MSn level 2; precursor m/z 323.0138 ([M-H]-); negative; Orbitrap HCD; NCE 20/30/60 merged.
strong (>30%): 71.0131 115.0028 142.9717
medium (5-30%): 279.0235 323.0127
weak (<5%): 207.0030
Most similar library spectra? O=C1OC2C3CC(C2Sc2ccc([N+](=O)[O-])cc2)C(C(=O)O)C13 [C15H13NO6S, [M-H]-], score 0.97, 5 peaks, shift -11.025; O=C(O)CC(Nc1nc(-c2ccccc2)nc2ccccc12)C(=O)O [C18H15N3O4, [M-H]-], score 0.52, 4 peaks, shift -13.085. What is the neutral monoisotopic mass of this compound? 324.0223. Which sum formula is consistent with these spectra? C15H13ClO4S. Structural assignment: O=C1OC2C3CC(C2Sc2ccc(Cl)cc2)C(C(=O)O)C13.
